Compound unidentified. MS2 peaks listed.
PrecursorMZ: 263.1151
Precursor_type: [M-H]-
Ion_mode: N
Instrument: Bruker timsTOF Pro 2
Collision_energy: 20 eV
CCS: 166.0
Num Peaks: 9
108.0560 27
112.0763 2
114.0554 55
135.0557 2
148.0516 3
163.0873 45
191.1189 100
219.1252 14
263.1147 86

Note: [M-H]- assumed; M = 263.1151 + 1.0073 = 264.1224 Da.
Considering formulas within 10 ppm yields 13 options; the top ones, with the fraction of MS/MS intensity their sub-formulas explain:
C12H16N4O3 +0.5 ppm, 100%
C9H17FN4O4 -3.8 ppm, 40%
C10H15F3N4O +9.8 ppm, 31%
Final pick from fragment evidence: C12H16N4O3, at +0.5 ppm, RDBE 7.
Product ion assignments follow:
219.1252 C11H15N4O-, loss of carbon dioxide (CO2)
114.0554 C5H8NO2-, loss of C7H7N3O
108.0560 C5H6N3-, loss of C7H9NO3
Likely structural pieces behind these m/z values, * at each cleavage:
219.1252 *C1CCCN1C(=O)Cn1cc(C2CC2)nn1
114.0554 *N1CCCC1C(=O)O
108.0560 *n1cc(C2CC2)nn1
So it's O=C(O)C1CCCN1C(=O)Cn1cc(C2CC2)nn1, which fits C12H16N4O3.
